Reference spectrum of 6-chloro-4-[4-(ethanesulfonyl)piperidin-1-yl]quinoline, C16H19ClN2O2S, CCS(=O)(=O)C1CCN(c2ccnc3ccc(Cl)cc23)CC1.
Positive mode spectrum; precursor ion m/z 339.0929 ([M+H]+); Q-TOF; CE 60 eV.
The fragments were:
129.0575 94
155.0611 156
156.0687 405
163.0181 128
164.0263 90
168.0694 105
177.0346 623
191.0377 999
203.0377 965
205.0528 91
217.0527 90
245.0845 743
Ion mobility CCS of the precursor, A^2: 174.4
